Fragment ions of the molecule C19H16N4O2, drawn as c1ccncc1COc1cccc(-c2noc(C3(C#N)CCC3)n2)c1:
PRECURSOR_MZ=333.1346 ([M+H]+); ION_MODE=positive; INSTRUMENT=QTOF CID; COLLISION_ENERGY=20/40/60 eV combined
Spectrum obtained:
mz,intensity,formula
93.058,100,C6H7N+
333.135,74,C19H17N4O2+
92.050,14,C6H6N+
305.104,9,C17H13N4O2+
67.042,2,C4H5N+
